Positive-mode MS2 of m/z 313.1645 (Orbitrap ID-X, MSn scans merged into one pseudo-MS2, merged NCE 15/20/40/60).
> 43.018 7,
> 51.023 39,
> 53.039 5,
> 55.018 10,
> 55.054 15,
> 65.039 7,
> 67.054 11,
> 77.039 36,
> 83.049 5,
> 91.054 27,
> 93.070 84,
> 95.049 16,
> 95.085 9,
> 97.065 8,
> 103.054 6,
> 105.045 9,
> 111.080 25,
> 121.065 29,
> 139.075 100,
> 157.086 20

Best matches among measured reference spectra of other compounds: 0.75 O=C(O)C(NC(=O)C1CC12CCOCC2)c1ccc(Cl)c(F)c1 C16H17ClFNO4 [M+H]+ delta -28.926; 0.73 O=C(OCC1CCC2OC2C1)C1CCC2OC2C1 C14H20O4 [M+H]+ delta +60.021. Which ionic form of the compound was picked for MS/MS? [M+H]+. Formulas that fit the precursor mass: C16H24O6 (-0.2 ppm), C9H24N6O4S (-2.4 ppm), C11H25ClN4O4 (+2.5 ppm), C13H25FO7 (-3.9 ppm); 18 CHNOPSFCl formulas within 5 ppm. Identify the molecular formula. C16H24O6. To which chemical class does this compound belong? Macrolides and analogues. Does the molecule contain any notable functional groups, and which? lactone, alcohol. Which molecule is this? Pyrenophorol. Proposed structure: CC1CCC(O)C=CC(=O)OC(C)CCC(O)C=CC(=O)O1. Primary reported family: Pleosporaceae.
